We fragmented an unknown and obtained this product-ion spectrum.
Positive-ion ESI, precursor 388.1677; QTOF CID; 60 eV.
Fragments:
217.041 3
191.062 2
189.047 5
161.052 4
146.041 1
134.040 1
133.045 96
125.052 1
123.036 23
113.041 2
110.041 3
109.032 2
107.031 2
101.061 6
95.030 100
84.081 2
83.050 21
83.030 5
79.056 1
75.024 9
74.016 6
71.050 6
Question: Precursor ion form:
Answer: [M+H]+
Question: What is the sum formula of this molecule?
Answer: C20H22FN3O4
Question: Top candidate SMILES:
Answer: CCC1CN(C(=O)c2ccc(=O)n(-c3ccc(F)cc3)n2)CC2(CCOC2)O1
Question: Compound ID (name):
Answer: 6-{7-ethyl-2,6-dioxa-9-azaspiro[4.5]decane-9-carbonyl}-2-(4-fluorophenyl)-2,3-dihydropyridazin-3-one
